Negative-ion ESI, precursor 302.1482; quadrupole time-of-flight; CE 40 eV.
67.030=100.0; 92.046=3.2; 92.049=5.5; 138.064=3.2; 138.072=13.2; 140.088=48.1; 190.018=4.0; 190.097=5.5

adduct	[M-H]-
neutral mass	303.1558
candidate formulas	C12H25N5S2 (+1.1 ppm), C14H20F3N3O (-1.2 ppm), C16H24ClF2N (-3.5 ppm), C11H21F4N3O2 (-5.0 ppm), C12H22FN5OS (+8.5 ppm); 20 CHNOPSFCl formulas within 10 ppm
formula	C14H20F3N3O
fragments	140.088 C8H11FN-; 138.072 C8H9FN-; 67.030 C3H3N2-
smiles	O=C(CCn1cccn1)NC1CCCCC1CC(F)(F)F
